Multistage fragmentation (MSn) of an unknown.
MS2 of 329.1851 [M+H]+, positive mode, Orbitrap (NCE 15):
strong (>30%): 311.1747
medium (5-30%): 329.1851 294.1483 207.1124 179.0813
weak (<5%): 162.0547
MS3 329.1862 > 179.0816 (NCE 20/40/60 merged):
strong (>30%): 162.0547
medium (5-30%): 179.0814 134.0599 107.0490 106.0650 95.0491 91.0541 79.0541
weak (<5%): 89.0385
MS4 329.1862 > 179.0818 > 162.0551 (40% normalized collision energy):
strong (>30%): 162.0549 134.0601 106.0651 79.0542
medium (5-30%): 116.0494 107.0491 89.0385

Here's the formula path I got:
C19H25N2O3+ -(C10H14O)-> C9H11N2O2+ -(H3N)-> C9H8NO2+
{"formula": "C19H24N2O3", "class": "Benzene and substituted derivatives / Benzoic acids and derivatives", "smiles": "CC(CCc1ccccc1)NCC(O)c1ccc(O)c(C(N)=O)c1", "name": "labetalol"}
